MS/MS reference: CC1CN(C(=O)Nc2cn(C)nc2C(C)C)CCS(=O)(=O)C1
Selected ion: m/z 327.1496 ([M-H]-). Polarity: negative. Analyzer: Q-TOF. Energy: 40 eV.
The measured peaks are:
strong (>30%): 162.060 [C6H12NO2S-] 63.963 [O2S-]
medium (5-30%): 98.097 [C6H12N-] 90.986 [C2H3O2S-]
weak (<5%): 164.084 [C8H10N3O-] 136.045 [C4H10NO2S-]
CCS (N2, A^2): 179.8
